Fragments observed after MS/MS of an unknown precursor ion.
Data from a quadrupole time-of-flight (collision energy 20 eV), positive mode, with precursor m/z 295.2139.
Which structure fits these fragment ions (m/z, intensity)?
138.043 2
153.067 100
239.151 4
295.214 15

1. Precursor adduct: [M+H]+
2. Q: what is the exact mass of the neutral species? 294.2056
3. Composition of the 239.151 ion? C11H19N4O2+
4. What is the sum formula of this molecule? C15H26N4O2
5. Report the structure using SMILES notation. COc1c(C(=O)N2CCN(C(C)(C)C)CC2)c(C)nn1C
